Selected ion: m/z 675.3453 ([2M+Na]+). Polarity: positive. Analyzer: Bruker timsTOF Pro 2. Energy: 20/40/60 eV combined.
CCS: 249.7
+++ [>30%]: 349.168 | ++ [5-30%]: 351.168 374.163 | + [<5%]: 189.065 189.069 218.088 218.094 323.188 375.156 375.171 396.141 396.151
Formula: C15H26N4O2S
Groups: urea, thioether
Smiles: CC(C)c1noc(CCCNC(=O)N2CCSCCC2C)n1
Name: 5-methyl-N-{3-[3-(propan-2-yl)-1,2,4-oxadiazol-5-yl]propyl}-1,4-thiazepane-4-carboxamide
